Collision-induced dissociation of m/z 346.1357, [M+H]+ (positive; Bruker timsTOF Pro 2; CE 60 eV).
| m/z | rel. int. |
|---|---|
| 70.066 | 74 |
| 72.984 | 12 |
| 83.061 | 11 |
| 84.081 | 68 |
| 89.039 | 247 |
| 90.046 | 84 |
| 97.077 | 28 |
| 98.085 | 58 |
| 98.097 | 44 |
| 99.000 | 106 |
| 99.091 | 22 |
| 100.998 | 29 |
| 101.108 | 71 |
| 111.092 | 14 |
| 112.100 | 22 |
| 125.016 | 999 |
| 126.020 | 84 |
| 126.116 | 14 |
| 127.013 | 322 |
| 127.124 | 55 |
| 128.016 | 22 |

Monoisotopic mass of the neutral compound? 345.1278. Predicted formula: C15H24ClN3O2S. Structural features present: tertiary amine; sulfonamide; benzene ring; piperazine; aryl chloride. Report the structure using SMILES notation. Cc1cc(Cl)ccc1S(=O)(=O)NCC(C)N1CCN(C)CC1.
